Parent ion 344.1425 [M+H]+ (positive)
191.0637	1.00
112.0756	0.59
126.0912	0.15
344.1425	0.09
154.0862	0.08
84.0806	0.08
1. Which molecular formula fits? C18H21N3O2S
2. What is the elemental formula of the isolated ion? C18H22N3O2S+
3. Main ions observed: 191.0637 C10H11N2S+; 154.0862 C8H12NO2+; 126.0912 C7H12NO+; 112.0756 C6H10NO+; 84.0806 C5H10N+
4. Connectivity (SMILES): CC(=O)N1CCC(C(=O)Nc2nc(-c3ccccc3C)cs2)CC1
5. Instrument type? Orbitrap ID-X
6. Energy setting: 30% (normalized)
